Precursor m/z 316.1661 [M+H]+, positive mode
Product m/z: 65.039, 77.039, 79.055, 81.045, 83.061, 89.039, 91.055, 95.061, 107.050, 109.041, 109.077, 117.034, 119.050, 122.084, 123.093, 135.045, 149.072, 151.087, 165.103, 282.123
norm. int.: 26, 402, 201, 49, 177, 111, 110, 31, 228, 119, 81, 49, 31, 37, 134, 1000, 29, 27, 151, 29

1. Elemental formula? C17H21N3O3
2. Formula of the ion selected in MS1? C17H22N3O3+
3. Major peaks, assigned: 135.045 C8H7O2+; 107.050 C7H7O+; 77.039 C6H5+
4. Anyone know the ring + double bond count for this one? 9
5. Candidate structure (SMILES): Cn1nc(C(C)(C)C)cc1C(=O)NCc1cccc(C(=O)O)c1
6. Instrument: Bruker timsTOF Pro 2
7. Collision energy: 60 eV
8. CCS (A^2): 183.1
